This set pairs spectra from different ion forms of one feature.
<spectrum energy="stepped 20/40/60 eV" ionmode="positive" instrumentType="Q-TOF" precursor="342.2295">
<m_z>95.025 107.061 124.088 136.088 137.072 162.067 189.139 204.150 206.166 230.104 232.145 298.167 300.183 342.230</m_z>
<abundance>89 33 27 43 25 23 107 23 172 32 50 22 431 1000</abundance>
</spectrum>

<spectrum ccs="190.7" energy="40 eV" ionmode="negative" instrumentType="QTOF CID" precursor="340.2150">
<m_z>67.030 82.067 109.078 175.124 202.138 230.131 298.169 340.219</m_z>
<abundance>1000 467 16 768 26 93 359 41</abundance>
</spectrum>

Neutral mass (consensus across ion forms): 341.2222 from 342.2295 as [M+H]+; 341.2223 from 340.2150 as [M-H]-
Formula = C19H27N5O
Fragments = from the [M+H]+ precursor, 300.183 C16H22N5O+; 232.145 C13H18N3O+; 206.166 C12H20N3+; 189.139 C12H17N2+; 95.025 C4H3N2O+
Smiles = CC(C)n1nccc1C(=O)NCc1ccnc(N2CCCCCC2)c1
